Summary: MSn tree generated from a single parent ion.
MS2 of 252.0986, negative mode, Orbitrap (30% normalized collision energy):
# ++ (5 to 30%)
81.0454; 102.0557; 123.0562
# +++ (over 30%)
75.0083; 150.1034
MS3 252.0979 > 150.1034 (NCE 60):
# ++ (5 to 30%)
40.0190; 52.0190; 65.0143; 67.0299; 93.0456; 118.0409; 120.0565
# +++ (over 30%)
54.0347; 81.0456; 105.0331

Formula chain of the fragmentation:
C11H14N3O4- -(C3H2O4)-> C8H12N3-
{"adduct": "[M-H]-", "formula": "C11H15N3O4", "smiles": "O=C1COC(C(=O)O)C(c2ccnn2C)N1CC"}
